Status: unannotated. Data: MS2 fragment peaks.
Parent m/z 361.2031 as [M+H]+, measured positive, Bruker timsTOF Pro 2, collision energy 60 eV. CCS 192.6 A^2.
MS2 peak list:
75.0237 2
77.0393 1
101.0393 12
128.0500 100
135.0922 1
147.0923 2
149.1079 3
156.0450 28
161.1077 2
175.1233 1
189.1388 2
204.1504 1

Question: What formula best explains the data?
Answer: C22H24N4O
Question: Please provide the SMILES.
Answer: O=C(c1cnc2ccccc2c1)N1CCCC(c2ncc3n2CCCC3)C1
